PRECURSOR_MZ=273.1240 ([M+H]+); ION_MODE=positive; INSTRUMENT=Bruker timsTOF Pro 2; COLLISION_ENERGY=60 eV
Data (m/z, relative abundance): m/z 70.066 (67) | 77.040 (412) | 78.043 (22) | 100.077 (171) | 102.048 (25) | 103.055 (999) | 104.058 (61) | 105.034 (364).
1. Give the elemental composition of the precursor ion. C15H17N2O3+
2. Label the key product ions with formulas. 100.077 C5H10NO+; 77.040 C6H5+; 70.066 C4H8N+
3. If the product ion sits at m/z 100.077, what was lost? C10H7NO2
4. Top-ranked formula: C15H16N2O3
5. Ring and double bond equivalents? 9
6. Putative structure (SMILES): O=C(O)C1CCCN1Cc1ncc(-c2ccccc2)o1
